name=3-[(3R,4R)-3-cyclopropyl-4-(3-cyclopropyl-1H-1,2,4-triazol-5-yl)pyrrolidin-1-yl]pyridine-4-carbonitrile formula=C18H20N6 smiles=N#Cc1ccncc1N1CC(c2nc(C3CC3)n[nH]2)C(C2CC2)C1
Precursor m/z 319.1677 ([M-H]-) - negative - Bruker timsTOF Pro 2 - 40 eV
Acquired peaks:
188.119 (100) C11H14N3- | 121.065 (41) C6H7N3- | 186.104 (30) C11H12N3- | 172.088 (23) C10H10N3- | 147.080 (13) C8H9N3- | 118.041 (13) C6H4N3- | 319.168 (12) C18H19N6- | 251.105 (10) C13H11N6- | 171.080 (6) C10H9N3- | 134.072 (4) C7H8N3- | 132.058 (4) C7H6N3- | 184.089 (3) C11H10N3- | 131.049 (2) C7H5N3- | 174.102 (2) C10H12N3-
